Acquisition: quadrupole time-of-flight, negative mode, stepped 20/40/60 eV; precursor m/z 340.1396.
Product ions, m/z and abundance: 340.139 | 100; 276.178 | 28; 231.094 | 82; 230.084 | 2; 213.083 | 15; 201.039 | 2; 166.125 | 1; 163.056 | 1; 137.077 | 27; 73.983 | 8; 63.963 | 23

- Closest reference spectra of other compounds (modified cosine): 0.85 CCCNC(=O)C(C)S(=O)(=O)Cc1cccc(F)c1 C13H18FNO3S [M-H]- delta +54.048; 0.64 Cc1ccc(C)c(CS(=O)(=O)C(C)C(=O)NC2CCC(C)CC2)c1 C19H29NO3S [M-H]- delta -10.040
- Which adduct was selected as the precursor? [M-H]-
- Candidate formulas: C17H24FNO3S (+2.3 ppm), C13H24FNO8 (-5.0 ppm), C14H22F3NO5 (+5.5 ppm); 43 CHNOPSFCl formulas within 10 ppm
- Elemental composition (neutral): C17H24FNO3S
- Major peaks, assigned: 231.094 C10H17NO3S-; 213.083 C10H15NO2S-; 73.983 C2H2OS-; 63.963 O2S-
- SMILES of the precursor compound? CC(C(=O)NCC1CCCCC1)S(=O)(=O)Cc1ccc(F)cc1
